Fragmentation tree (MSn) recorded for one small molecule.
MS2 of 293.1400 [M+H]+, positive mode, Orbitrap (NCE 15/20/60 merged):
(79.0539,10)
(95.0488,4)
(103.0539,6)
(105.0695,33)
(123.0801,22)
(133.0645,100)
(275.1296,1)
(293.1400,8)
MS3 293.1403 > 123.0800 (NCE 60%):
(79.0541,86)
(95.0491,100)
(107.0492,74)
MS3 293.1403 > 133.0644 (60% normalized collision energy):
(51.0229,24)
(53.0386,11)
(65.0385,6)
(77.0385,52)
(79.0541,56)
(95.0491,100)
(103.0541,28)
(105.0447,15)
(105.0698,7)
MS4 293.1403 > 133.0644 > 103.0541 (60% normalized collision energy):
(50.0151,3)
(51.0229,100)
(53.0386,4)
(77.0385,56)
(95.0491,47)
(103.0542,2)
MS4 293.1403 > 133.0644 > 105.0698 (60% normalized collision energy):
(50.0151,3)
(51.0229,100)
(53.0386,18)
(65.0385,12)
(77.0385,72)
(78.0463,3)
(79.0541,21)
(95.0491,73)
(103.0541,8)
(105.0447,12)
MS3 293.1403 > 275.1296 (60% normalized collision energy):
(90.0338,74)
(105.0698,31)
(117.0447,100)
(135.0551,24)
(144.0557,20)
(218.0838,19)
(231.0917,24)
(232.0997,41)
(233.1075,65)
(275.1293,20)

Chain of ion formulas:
C17H17N4O+ -(C8H8N4)-> C9H9O+ -(CH2O)-> C8H7+
C17H17N4O+ -(C8H8N4)-> C9H9O+ -(CO)-> C8H9+
C17H17N4O+ -(H2O)-> C17H15N4+
- Neutral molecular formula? C17H16N4O
- Predicted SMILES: Cc1cc(C)cc(C(=O)Nc2ccccc2-c2ncn[nH]2)c1
